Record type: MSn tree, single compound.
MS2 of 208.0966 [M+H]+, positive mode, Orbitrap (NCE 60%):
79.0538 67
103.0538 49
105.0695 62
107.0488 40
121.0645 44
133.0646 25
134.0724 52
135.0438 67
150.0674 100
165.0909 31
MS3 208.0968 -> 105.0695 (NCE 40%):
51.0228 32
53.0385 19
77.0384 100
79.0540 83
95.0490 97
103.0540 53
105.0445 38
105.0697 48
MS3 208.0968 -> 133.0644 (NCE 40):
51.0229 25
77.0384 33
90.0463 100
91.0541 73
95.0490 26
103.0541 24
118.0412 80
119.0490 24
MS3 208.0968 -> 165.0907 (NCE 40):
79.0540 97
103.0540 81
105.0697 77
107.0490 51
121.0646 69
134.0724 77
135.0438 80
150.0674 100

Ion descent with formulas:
C11H14NO3+ -(C3H5NO3)-> C8H9+
C11H14NO3+ -(C2H5NO2)-> C9H9O+
C11H14NO3+ -(CHNO)-> C10H13O2+
FORMULA	C11H13NO3
CLASS	Organoheterocyclic compounds / Isoquinolines and derivatives
NAME	Corydaldine
SMILES	COc1cc2c(cc1OC)C(=O)NCC2
REPORTED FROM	Aristolochia littoralis, Aristolochia elegans
